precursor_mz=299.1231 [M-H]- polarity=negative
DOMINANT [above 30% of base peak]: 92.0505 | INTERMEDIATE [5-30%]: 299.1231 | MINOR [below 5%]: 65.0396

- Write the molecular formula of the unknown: C17H20N2OS
- Structure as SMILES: O=C(NCC1(c2cccs2)CCCC1)Nc1ccccc1
- MS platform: Orbitrap ID-X, MSn scans merged into one pseudo-MS2
- Which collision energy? NCE 15/20/40/60 merged
